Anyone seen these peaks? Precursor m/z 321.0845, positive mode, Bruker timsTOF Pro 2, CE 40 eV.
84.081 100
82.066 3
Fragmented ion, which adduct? [M+H]+. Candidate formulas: C10H17Cl2F3N4 (-3.2 ppm), C13H18ClFN2O2S (+3.3 ppm), C19H13FN2S (-3.5 ppm), C11H14F2N4O3S (+5.5 ppm), C10H18F2O7S (+9.7 ppm); 81 CHNOPSFCl formulas within 10 ppm. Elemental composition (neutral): C13H18ClFN2O2S. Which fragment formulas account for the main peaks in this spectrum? 84.081 C5H10N+; 82.066 C5H8N+. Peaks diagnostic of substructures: 84.081 = tetrahydropyridinium (piperidine type). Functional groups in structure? secondary amine, sulfonamide, benzene ring, piperidine, aryl fluoride, aryl chloride. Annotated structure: Cc1cc(S(=O)(=O)N(C)C2CCNCC2)c(Cl)cc1F.
